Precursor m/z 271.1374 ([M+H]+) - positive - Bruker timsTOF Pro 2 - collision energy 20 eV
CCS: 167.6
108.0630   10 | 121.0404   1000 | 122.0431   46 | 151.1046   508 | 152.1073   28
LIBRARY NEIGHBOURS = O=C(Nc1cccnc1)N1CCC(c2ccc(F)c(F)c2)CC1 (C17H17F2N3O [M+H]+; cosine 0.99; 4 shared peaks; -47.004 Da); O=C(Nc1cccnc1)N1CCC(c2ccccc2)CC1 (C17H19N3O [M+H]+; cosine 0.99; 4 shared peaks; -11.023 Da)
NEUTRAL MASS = 270.1292
FORMULA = C12H16F2N4O
RDBE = 6
GROUPS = tertiary amine; urea; pyridine; piperazine
SMILES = O=C(Nc1cccnc1)N1CCN(CC(F)F)CC1
